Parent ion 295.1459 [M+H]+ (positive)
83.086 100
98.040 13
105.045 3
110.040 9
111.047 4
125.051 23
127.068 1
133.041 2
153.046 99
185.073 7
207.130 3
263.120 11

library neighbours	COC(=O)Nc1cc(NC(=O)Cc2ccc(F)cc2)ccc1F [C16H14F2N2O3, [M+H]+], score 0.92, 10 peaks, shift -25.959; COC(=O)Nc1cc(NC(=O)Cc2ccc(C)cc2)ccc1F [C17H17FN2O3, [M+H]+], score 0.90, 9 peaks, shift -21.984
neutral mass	294.1380
formula	C15H19FN2O3
smiles	COC(=O)Nc1cc(NC(=O)C2CCCCC2)ccc1F
instrument	Bruker timsTOF Pro 2
collision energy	40 eV
ccs	170.9
